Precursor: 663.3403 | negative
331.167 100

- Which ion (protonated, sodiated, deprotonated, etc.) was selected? [2M-H]-
- Deduce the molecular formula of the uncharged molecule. C18H24N2O4
- Assigned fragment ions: 331.167 C18H23N2O4-
- Index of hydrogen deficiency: 8
- Which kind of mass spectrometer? Bruker timsTOF Pro 2
- Which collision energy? 20 eV
- CCS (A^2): 245.8
